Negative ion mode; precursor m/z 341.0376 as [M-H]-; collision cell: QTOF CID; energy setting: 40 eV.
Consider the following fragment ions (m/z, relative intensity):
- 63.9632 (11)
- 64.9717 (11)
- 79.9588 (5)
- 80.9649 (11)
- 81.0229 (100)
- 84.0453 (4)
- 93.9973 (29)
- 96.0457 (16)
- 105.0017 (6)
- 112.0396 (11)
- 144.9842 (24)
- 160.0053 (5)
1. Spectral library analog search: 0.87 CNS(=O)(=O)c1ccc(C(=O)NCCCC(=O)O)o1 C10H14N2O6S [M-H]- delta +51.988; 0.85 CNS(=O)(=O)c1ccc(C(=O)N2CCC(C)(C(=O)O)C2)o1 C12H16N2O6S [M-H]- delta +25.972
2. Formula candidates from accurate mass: C22H11ClO2 (+0.3 ppm), C14H15ClN2O4S (+2.3 ppm), C13H15N2O5PS (+2.8 ppm), C11H17F2N2O2PS2 (+3.4 ppm), C9H13ClF2N6O2S (-8.3 ppm); 133 CHNOPSFCl formulas within 10 ppm
3. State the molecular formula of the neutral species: C14H15ClN2O4S
4. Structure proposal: CNS(=O)(=O)c1ccc(C(=O)NC(C)c2ccc(Cl)cc2)o1
